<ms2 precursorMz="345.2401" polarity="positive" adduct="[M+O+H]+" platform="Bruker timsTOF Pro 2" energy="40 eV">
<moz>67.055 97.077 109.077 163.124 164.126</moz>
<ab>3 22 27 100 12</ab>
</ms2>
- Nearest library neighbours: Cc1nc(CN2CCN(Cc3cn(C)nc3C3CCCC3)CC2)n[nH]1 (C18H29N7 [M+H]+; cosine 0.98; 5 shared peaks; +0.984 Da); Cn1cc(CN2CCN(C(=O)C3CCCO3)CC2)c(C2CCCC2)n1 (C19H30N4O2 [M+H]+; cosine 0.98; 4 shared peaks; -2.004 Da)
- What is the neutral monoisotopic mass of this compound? 328.2375
- Elemental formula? C18H28N6
- Molecular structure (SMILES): c1c(CN(C)CC2CCCN(C)C2c2cncn2C)ccnc1N
